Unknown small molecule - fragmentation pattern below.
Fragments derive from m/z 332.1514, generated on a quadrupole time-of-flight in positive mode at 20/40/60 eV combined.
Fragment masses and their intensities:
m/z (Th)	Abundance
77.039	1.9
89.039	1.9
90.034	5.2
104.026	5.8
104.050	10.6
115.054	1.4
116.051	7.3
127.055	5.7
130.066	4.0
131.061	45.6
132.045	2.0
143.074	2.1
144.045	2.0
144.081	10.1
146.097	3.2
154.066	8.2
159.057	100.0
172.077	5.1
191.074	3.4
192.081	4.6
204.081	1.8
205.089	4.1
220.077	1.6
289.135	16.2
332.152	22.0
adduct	[M+H]+
formula	C19H17N5O
smiles	N1(C(=O)c2ccc(-n3nnnc3C)cc2)CC2(CC2)c2ccccc21
name	1'-[4-(5-methyl-1H-1,2,3,4-tetrazol-1-yl)benzoyl]-1',2'-dihydrospiro[cyclopropane-1,3'-indole]
